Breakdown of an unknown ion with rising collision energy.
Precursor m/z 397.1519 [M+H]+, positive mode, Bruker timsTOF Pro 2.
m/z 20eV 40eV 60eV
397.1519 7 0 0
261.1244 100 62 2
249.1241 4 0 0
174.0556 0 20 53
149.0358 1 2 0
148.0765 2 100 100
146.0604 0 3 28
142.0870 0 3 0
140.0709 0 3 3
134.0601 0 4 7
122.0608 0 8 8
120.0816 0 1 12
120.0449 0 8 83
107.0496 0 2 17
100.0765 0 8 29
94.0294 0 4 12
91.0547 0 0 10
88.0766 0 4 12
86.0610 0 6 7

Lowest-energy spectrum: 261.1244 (C14H17N2O3+) on top. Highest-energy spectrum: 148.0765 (C9H10NO+) on top.
- Which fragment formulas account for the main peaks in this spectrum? 261.1244 C14H17N2O3+; 174.0556 C10H8NO2+; 148.0765 C9H10NO+; 146.0604 C9H8NO+; 120.0816 C8H10N+; 120.0449 C7H6NO+; 107.0496 C7H7O+; 100.0765 C5H10NO+
- Molecular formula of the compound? C20H20N4O5
- Annotated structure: O=C(C1CN(Cc2nc(-c3ccco3)no2)c2ccccc2O1)N1CCOCC1
